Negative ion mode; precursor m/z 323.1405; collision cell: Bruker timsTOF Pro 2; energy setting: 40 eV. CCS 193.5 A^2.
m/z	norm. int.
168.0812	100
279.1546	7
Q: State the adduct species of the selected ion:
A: [M-H]-
Q: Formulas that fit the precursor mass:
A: C19H20N2O3 (+1.2 ppm), C12H26ClN4O2P (-1.3 ppm), C14H29ClN2S2 (+5.3 ppm), C16H24N2O3S (-9.2 ppm); 43 CHNOPSFCl formulas within 10 ppm
Q: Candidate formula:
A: C19H20N2O3
Q: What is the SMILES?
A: Cc1nc(-c2ccccc2)ccc1C(=O)N1CCCC(C(=O)O)C1
